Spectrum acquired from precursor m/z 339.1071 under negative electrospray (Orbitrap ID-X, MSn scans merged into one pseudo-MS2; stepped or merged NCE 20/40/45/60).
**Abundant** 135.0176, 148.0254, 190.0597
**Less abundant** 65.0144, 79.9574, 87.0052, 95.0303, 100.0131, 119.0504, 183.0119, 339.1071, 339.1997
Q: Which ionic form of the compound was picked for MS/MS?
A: [M-H]-
Q: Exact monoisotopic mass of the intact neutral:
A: 340.1147
Q: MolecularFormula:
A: C15H15F3N4O2
Q: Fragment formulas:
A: 190.0597 C7H7F3N3-, 148.0254 C5H3F3N2-, 135.0176 C4H2F3N2-
Q: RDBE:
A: 9
Q: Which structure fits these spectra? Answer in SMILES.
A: O=C(CCc1ccc(=O)[nH]c1)N1CCn2nc(C(F)(F)F)cc2C1
